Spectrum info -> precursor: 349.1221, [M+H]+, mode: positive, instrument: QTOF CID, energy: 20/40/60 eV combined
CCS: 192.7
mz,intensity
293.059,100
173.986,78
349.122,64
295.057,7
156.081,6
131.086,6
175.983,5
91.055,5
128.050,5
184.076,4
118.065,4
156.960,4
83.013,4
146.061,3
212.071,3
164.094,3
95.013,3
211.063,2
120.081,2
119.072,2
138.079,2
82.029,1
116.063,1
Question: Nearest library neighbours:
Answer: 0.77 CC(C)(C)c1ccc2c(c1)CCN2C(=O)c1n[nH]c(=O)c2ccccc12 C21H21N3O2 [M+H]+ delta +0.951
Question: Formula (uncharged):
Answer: C17H20N2O4S
Question: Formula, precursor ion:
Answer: C17H21N2O4S+
Question: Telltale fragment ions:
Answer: 91.055 = benzyl/tropylium
Question: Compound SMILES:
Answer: CC(C)(C)c1ccc2c(c1)CCN2C(=O)c1coc(S(N)(=O)=O)c1
